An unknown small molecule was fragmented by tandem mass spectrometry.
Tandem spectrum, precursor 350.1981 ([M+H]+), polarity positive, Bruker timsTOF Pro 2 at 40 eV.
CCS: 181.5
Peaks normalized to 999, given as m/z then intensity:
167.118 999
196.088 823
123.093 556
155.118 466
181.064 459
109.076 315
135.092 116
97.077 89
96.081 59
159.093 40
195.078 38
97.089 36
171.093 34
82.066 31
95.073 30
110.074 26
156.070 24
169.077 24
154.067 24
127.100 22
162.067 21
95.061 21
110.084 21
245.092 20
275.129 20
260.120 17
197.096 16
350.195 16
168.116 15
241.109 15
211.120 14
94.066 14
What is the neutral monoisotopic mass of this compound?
349.1903
Precursor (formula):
C20H24N5O+
MS2 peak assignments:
196.088 C12H10N3+; 167.118 C9H15N2O+; 159.093 C10H11N2+; 155.118 C8H15N2O+; 135.092 C8H11N2+; 123.093 C7H11N2+; 109.076 C6H9N2+; 97.077 C5H9N2+
m/z 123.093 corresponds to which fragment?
C7H11N2+
What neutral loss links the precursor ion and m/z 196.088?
C8H14N2O
Which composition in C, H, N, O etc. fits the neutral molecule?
C20H23N5O
RDBE:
12
What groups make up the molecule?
methoxy, aniline nitrogen, nitrile, benzene ring, pyridine, pyrazole
Proposed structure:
COCCn1nc(C)c(CNc2c(C#N)cnc3c(C)cccc23)c1C
